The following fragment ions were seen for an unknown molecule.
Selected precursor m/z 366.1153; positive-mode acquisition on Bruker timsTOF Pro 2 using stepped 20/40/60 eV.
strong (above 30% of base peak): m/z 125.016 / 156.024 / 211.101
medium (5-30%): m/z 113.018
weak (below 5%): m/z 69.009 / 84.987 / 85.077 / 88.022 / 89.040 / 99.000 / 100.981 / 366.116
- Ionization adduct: [M+H]+
- Neutral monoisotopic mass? 365.1077
- Precursor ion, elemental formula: C16H21ClN5OS+
- What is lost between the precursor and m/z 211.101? C7H6ClNO
- Proposed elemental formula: C16H20ClN5OS
- In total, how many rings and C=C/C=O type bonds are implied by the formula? 9
- What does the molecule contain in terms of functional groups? tertiary amine, urea, benzene ring, piperazine, aryl chloride
- Which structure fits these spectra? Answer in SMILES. CCc1nnc(NC(=O)N2CCN(Cc3ccc(Cl)cc3)CC2)s1
